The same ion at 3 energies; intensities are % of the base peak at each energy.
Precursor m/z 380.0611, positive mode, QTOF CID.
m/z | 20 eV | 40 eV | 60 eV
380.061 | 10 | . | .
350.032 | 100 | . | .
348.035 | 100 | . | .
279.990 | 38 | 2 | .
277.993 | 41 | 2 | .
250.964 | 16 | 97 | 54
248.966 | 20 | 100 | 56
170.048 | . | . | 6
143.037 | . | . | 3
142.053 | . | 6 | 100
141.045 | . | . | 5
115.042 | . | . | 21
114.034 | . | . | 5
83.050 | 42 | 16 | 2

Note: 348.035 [C15H15BrN3O2+] is the top peak at low CE, replaced by 142.053 [C9H6N2+] once the energy is high.
What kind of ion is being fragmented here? [M+H]+
Neutral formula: C16H18BrN3O3
Best-matching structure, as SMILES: Brc1ccc(-n2ccc(C(=O)NCC(CC)C(=O)OC)n2)cc1
